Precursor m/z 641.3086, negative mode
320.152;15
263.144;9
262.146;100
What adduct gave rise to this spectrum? [2M-H]-
Which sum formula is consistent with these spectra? C17H23NO5
What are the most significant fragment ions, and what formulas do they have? 320.152 C17H22NO5-, 262.146 C15H20NO3-
Annotated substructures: carboxylic acid, amide, benzene ring
Structure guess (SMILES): Cc1cc(C(=O)N2CCOCCC2C)cc(C)c1OCC(=O)O
Instrument: Bruker timsTOF Pro 2
CE: 40 eV
CCS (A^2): 246.5
